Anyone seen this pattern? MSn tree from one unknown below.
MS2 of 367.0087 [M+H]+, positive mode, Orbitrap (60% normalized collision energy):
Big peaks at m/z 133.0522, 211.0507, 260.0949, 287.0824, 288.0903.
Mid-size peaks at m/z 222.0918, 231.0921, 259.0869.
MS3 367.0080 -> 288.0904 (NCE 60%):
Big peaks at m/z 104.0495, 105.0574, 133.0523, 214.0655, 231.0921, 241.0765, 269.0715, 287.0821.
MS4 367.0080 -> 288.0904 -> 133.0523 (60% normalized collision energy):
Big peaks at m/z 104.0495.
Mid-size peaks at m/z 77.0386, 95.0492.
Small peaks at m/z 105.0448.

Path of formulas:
C18H12BrN2O2+ -(Br)-> C18H12N2O2+
{"formula": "C18H11BrN2O2", "smiles": "N#Cc1c(-c2ccccc2)cc(-c2cc(Br)ccc2O)[nH]c1=O", "name": "TCS PIM-1 1"}
